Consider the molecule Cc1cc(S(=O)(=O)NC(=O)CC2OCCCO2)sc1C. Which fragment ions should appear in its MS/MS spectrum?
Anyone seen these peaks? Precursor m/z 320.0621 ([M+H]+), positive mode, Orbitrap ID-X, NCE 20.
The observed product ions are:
233.0304: 23
174.9884: 19
129.0546: 3
87.0440: 100
